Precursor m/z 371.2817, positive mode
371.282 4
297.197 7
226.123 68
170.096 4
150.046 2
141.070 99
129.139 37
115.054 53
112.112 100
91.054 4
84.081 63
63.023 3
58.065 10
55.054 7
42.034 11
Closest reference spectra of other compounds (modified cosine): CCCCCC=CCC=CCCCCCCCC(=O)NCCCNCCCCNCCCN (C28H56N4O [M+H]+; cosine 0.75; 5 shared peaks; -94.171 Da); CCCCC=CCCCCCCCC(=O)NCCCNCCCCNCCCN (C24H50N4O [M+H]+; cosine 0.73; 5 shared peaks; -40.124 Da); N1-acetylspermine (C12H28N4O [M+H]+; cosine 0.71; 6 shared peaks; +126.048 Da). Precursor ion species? [M+H]+. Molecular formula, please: C22H34N4O. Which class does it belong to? Benzenoids > Naphthalenes. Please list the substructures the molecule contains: amide; primary amine; secondary amine; benzene ring. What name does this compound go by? Naspm. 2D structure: NCCCNCCCCNCCCNC(=O)Cc1cccc2ccccc12. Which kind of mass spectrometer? Orbitrap ID-X, MSn scans merged into one pseudo-MS2. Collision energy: NCE 20/30/40/60 merged.
